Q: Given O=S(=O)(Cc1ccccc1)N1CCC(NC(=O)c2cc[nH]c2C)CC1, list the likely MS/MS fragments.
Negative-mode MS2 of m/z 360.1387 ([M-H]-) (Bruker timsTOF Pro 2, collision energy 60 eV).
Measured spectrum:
high [> 30 %]	80.0510 [C5H6N-]
mid [5–30 %]	123.0559 [C6H7N2O-], 133.0402 [C7H5N2O-], 149.0712 [C8H9N2O-], 204.1132 [C11H14N3O-]
low [≤ 5 %]	107.0372 [C6H5NO-], 147.0550 [C8H7N2O-], 161.0711 [C9H9N2O-]
CCS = 181.7
